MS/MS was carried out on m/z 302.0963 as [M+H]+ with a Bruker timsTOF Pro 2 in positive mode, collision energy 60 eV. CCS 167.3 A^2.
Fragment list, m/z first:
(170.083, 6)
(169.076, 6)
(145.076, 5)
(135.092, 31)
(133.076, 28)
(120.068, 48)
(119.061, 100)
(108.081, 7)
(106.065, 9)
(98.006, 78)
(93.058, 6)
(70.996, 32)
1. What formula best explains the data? C15H15N3O2S
2. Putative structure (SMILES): CN1C(=O)CCN(C(=O)Cc2cscn2)c2ccccc21
3. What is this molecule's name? 1-methyl-5-[2-(1,3-thiazol-4-yl)acetyl]-2,3,4,5-tetrahydro-1H-1,5-benzodiazepin-2-one
